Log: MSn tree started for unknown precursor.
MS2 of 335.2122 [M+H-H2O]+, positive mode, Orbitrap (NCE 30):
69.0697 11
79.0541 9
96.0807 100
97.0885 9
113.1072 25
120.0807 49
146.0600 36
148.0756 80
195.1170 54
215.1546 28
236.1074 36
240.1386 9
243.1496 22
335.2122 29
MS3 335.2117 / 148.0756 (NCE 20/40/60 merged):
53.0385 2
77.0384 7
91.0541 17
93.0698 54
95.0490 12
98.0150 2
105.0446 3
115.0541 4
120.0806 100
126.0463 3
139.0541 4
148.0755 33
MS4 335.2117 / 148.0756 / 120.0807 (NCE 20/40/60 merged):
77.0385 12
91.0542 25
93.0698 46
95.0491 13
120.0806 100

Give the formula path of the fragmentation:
C22H27N2O+, minus C13H17N gives C9H10NO+, minus CO gives C8H10N+
formula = C22H28N2O2
smiles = Cc1ccc(C(O)(C(=O)NNC2CCCCC2)c2ccc(C)cc2)cc1
